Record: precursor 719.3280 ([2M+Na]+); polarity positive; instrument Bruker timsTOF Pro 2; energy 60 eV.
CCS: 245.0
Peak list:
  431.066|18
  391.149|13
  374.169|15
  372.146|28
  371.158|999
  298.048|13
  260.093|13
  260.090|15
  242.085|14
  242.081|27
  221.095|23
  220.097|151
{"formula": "C18H24N2O5", "precursor_ion": "C36H48N4NaO10+", "fragments": "371.158 C18H24N2NaO5+; 220.097 C12H14NO3+", "smiles": "C(C(=O)N(C)CC(=O)N1CCC(C(=O)O)CC1)c1ccccc1OC"}
